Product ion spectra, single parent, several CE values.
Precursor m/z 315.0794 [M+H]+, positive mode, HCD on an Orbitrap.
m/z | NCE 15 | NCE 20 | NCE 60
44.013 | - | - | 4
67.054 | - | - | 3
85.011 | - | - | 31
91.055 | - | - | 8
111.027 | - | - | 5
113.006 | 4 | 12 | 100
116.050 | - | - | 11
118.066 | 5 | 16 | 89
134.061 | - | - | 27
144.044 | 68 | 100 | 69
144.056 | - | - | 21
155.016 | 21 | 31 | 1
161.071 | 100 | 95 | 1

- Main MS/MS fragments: 161.071 C9H9N2O+; 155.016 C7H7O2S+; 144.044 C9H6NO+; 118.066 C8H8N+; 116.050 C8H6N+; 85.011 C4H5S+
- State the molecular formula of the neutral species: C16H14N2O3S
- Top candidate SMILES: O=C(O)CC(NC(=O)c1ccc2cc[nH]c2c1)c1cccs1
